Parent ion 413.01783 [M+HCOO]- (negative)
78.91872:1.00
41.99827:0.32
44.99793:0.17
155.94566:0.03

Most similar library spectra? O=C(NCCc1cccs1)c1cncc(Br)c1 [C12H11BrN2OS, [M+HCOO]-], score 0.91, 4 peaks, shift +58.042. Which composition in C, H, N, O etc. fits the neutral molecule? C15H17BrN2O2S. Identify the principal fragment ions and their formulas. 78.91872 Br-, 41.99827 CNO-. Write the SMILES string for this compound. O=C(NCCC(CCO)c1cccs1)c1cncc(Br)c1. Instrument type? Orbitrap ID-X. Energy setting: 60% (normalized).
